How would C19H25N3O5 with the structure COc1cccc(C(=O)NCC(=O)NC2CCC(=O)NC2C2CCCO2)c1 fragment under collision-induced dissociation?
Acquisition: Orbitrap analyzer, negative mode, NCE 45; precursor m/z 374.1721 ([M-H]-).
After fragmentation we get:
41.998 51
146.062 39
190.052 96
207.078 100
